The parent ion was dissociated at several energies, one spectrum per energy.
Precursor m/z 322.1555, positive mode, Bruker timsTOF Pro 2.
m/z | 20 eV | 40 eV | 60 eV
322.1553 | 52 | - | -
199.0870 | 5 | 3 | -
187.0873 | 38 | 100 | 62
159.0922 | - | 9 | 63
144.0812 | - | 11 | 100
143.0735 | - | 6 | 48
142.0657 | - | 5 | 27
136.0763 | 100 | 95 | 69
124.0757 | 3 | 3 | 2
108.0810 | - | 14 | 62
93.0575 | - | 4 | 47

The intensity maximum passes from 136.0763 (C8H10NO+) at low energy to 144.0812 (C10H10N+) at high energy.
adduct	[M+H]+
fragments	187.0873 C11H11N2O+; 159.0922 C10H11N2+; 144.0812 C10H10N+; 143.0735 C10H9N+; 142.0657 C10H8N+; 136.0763 C8H10NO+; 108.0810 C7H10N+; 93.0575 C6H7N+
formula	C19H19N3O2
smiles	Cc1cc(C(=O)NCc2c(C)cc(C)[nH]c2=O)c2ccccc2n1
